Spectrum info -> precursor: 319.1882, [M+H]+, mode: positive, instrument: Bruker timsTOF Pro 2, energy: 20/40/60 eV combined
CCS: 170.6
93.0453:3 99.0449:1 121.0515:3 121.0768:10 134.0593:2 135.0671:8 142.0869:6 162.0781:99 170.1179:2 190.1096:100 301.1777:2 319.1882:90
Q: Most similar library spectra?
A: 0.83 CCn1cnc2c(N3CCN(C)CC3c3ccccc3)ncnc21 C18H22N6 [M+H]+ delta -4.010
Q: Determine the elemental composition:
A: C15H22N6O2
Q: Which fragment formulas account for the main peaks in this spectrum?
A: 190.1096 C9H12N5+; 162.0781 C7H8N5+; 142.0869 C7H12NO2+; 135.0671 C6H7N4+; 121.0515 C5H5N4+
Q: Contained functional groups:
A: carboxylic acid, tertiary amine, piperidine
Q: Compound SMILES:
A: Cc1nc2ccc(NCCCN3CCC(C(=O)O)CC3)nn2n1
Q: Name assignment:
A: 1-[3-({2-methyl-[1,2,4]triazolo[1,5-b]pyridazin-6-yl}amino)propyl]piperidine-4-carboxylic acid
